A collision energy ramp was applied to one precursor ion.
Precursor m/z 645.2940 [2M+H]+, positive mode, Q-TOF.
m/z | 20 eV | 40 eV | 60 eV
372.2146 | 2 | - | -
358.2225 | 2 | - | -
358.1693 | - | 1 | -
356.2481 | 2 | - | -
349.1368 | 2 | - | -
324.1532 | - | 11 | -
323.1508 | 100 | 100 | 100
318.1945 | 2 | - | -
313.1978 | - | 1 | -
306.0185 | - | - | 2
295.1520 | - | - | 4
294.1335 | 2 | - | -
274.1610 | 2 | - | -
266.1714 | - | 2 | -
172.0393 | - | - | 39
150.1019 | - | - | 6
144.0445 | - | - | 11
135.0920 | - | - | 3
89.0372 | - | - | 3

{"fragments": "323.1508 C18H19N4O2+; 172.0393 C10H6NO2+; 144.0445 C9H6NO+", "formula": "C18H18N4O2", "smiles": "C1(c2ccn[nH]2)CCN(C(=O)c2cc(O)nc3ccccc23)CC1"}
